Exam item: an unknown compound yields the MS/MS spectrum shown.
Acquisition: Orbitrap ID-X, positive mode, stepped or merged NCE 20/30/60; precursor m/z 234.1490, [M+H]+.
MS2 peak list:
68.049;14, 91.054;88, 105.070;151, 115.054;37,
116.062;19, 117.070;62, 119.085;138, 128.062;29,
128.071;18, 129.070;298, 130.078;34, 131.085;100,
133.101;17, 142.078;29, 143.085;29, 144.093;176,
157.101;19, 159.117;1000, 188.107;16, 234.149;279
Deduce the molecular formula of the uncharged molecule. C14H19NO2. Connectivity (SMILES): Cc1cccc(C2CCCN2CC(=O)O)c1C.
